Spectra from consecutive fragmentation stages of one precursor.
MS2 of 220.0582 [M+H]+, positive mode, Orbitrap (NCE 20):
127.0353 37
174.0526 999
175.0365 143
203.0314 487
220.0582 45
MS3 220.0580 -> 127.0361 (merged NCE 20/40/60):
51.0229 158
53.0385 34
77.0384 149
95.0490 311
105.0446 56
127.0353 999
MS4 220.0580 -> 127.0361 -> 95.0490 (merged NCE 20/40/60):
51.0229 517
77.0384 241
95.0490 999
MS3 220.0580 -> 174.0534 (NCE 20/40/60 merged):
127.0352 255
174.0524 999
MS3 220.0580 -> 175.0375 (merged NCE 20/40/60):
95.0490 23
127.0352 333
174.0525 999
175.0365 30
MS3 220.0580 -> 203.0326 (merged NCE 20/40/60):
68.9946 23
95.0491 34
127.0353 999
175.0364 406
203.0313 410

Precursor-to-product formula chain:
C9H9F3NO2+ -(CH2O2)-> C8H7F3N+
C9H9F3NO2+ -(CH3NO)-> C8H6F3O+
C9H9F3NO2+ -(H3N)-> C9H6F3O2+
Give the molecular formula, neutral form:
C9H8F3NO2
Proposed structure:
NC(C(=O)O)c1ccc(C(F)(F)F)cc1
